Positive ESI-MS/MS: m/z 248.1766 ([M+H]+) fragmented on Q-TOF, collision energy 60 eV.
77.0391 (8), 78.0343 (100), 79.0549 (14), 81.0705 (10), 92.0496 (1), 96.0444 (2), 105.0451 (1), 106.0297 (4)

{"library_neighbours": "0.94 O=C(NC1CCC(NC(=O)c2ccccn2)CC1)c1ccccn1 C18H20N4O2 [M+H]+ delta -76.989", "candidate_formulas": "C11H22FN3O2 (-1.1 ppm), C12H26NO2P (-3.2 ppm), C14H21N3O (+3.5 ppm), C13H26ClNO (-3.9 ppm), C7H18FN9 (+9.7 ppm)", "formula": "C14H21N3O", "fragments": "106.0297 C6H4NO+; 81.0705 C6H9+; 79.0549 C6H7+; 78.0343 C5H4N+; 77.0391 C6H5+", "rdbe": "6", "groups": "amide, tertiary amine, pyridine", "smiles": "CN(C)C1(CNC(=O)c2ccccn2)CCCC1"}
